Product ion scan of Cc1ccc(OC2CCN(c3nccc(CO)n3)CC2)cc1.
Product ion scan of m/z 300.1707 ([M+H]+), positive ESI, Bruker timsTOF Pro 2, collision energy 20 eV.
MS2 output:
**big peaks (over 30%)** 192.114, 300.172
**mid-size peaks (5 to 30%)** 138.067, 174.103
